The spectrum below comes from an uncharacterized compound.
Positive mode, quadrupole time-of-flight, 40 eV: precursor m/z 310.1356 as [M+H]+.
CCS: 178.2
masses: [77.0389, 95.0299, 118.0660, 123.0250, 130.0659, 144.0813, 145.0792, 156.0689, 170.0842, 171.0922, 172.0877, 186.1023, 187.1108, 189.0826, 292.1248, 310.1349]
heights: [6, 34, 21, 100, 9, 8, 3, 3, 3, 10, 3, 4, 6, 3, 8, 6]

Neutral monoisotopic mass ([M+H]+): 310.1356 - 1.0073 = 309.1283 Da
33 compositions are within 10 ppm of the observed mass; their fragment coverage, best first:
C15H17F2N3O2 -1.8 ppm, 99%
C18H16FN3O +1.9 ppm, 99%
C8H14F3N9O +3.2 ppm, 99%
C16H21FNO2P -3.5 ppm, 98%
No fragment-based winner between C18H16FN3O and C15H17F2N3O2; C18H16FN3O is assigned (+1.9 ppm, RDBE 12).
Candidate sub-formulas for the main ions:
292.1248 C18H15FN3+, loss of water (H2O)
186.1023 C11H12N3+, loss of C7H5FO
171.0922 C11H11N2+, loss of C7H6FNO
170.0842 C11H10N2+, loss of C7H7FNO
123.0250 C7H4FO+, loss of C11H13N3
95.0299 C6H4F+, loss of C12H13N3O
77.0389 C6H5+, loss of C12H12FN3O; phenyl
Matched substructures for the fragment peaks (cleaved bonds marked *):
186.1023 *Nc1c(C)nn(-c2ccccc2)c1C
171.0922 *c1c(C)nn(-c2ccccc2)c1C
170.0842 *c1c(C)nn(-c2ccccc2)c1C
123.0250 *C(=O)c1cccc(F)c1
The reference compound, Cc1nn(-c2ccccc2)c(C)c1NC(=O)c1cccc(F)c1, has the formula C18H16FN3O.
